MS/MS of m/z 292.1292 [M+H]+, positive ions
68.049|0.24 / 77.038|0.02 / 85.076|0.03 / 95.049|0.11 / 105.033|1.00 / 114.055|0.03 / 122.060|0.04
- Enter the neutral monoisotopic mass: 291.1219
- Molecular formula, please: C14H17N3O4
- Which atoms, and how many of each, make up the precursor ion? C14H18N3O4+
- Key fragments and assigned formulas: 122.060 C7H8NO+, 105.033 C7H5O+, 68.049 C4H6N+
- Index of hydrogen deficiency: 8
- Molecule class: Organic acids and derivatives > Carboxylic acids and derivatives
- Structure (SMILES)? NCC(=O)N1CC(NC(=O)c2ccccc2)CC1C(=O)O
- Assigned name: Danegaptide
- Which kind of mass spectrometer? Orbitrap ID-X
- Energy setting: 60% (normalized)
